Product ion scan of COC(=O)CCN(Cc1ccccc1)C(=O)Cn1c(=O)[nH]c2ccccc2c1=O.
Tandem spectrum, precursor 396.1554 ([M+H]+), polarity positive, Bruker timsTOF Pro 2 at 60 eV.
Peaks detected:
BIG PEAKS, 30-100%: m/z 146.024; 91.055
MID-SIZE PEAKS, 5-30%: m/z 175.051; 90.035
CCS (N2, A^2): 188.8
